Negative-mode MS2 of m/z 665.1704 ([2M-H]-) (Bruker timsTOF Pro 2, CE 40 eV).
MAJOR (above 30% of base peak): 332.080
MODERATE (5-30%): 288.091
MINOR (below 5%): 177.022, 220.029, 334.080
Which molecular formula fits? C16H16ClN3O3
Q: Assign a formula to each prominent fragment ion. 332.080 C16H15ClN3O3-; 288.091 C15H15ClN3O-
Functional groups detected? carboxylic acid; amide; benzene ring; pyrrolidine; pyrazole; aryl chloride
Proposed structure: CC1(C(=O)O)CCN(C(=O)c2cnn(-c3ccc(Cl)cc3)c2)C1
